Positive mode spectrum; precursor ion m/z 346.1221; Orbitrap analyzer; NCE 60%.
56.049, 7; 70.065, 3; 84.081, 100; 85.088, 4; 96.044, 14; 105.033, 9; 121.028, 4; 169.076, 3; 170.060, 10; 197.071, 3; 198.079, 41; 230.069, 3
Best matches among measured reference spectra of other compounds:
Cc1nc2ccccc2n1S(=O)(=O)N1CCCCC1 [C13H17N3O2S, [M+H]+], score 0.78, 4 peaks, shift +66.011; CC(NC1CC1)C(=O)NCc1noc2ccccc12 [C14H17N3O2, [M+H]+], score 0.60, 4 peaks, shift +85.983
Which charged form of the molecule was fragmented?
[M+H]+
Uncharged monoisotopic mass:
345.1147
Possible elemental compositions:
C17H19N3O3S (+0.3 ppm), C11H22Cl2FN5O2 (+4.0 ppm), C16H24ClNO3S (-5.0 ppm); 38 CHNOPSFCl formulas within 5 ppm
Q: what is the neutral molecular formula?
C17H19N3O3S
Annotate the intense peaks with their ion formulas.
198.079 C12H10N2O+, 105.033 C7H5O+, 85.088 C5H11N+, 84.081 C5H10N+, 56.049 C3H6N+
Key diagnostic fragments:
105.033 = benzoyl, 84.081 = tetrahydropyridinium (piperidine type)
Enter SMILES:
O=C(Nc1cccnc1)c1cccc(S(=O)(=O)N2CCCCC2)c1
